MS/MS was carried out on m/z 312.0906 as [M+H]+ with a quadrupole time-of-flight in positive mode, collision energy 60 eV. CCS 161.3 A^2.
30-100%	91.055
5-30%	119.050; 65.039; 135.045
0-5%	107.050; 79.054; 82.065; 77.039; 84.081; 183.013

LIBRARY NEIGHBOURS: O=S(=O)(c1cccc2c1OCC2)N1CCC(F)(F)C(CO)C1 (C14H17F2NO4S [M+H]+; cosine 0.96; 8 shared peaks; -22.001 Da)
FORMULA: C14H17NO5S
FRAGMENTS: 119.050 C8H7O+, 91.055 C7H7+, 65.039 C5H5+
SMILES: O=C(O)C1CCCN(S(=O)(=O)c2cccc3c2OCC3)C1
